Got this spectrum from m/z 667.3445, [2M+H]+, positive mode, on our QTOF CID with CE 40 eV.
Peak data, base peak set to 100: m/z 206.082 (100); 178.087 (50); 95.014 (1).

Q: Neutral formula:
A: C17H23N3O4
Q: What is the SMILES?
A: o1cccc1C(=O)N1CCCCC1C(=O)N1CCN(CC)C(=O)C1
